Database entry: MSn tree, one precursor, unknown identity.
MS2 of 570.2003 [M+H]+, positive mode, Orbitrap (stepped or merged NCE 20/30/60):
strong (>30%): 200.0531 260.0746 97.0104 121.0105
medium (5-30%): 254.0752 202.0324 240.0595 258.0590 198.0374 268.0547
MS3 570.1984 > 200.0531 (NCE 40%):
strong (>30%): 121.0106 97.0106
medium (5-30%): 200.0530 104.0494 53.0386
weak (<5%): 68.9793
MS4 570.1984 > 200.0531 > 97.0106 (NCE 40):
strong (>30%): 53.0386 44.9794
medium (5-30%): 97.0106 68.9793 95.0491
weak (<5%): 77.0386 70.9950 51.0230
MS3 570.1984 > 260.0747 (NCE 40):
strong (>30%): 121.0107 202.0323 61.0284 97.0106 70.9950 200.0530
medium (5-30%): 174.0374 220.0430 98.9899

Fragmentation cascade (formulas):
C31H32N5O2S2+ -(C19H22N4O2S)-> C12H10NS+
C31H32N5O2S2+ -(C17H18N4S)-> C14H14NO2S+
formula	C31H31N5O2S2
smiles	c1(-c2nc3cc(CN4CCCC4)cnc3s2)ccccc1NC(=O)c1nc(-c2ccccc2)sc1CCCOC
